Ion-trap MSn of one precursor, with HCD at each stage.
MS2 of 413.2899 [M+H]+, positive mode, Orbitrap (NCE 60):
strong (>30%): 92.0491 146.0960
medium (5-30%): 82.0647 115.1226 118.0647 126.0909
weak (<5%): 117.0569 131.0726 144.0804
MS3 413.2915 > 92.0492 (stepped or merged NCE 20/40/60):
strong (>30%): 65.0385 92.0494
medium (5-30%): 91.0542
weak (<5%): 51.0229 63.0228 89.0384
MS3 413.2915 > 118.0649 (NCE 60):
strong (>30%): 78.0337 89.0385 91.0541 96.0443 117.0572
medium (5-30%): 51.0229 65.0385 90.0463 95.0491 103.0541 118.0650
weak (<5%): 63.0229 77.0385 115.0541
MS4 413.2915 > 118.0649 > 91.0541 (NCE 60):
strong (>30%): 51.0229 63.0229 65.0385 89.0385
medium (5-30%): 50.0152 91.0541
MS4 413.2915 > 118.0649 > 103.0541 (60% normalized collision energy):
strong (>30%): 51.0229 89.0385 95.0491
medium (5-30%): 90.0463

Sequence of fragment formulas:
C24H37N4O2+ -(C18H31N3O2)-> C6H6N+
C24H37N4O2+ -(C16H29N3O2)-> C8H8N+ -(CHN)-> C7H7+
C24H37N4O2+ -(C16H29N3O2)-> C8H8N+ -(HN)-> C8H7+
formula: C24H36N4O2
smiles: CCN1CCN(C(=O)CC2CCN(C(=O)C3(c4cccnc4)CCCC3)CC2)CC1
